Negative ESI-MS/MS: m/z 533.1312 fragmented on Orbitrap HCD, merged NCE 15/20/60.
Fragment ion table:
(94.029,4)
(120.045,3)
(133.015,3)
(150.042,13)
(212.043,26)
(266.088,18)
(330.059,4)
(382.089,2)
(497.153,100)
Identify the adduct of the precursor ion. [M+Cl]-
Q: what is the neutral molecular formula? C24H21F3N6O3
Give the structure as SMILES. CCOCCn1cc(C(=O)Nc2ccc(-n3nc(-c4cccnc4)cc3C(F)(F)F)cn2)ccc1=O
